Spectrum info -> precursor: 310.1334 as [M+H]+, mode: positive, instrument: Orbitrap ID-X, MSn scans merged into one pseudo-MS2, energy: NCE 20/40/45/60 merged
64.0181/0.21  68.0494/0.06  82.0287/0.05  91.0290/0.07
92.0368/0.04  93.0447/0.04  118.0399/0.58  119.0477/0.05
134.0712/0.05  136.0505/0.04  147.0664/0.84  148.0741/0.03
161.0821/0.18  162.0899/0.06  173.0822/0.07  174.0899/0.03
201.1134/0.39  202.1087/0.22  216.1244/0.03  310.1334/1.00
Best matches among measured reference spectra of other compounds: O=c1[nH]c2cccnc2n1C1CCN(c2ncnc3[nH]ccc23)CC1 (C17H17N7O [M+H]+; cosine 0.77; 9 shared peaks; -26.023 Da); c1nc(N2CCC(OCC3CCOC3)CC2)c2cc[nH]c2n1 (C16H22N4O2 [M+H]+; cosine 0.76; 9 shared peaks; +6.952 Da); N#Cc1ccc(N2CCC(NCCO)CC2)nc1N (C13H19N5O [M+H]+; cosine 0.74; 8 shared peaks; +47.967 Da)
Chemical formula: C13H19N5O2S
Formula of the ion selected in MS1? C13H20N5O2S+
Key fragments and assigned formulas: 202.1087 C10H12N5+; 201.1134 C11H13N4+; 173.0822 C9H9N4+; 162.0899 C8H10N4+; 161.0821 C8H9N4+; 147.0664 C7H7N4+; 118.0399 C6H4N3+; 68.0494 C4H6N+
Which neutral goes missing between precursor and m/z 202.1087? C3H8O2S
Degree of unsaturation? 7
Identify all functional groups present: sulfonamide, piperidine, pyrimidine
Proposed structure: CN(C1CCN(c2ncnc3[nH]ccc23)CC1)S(C)(=O)=O
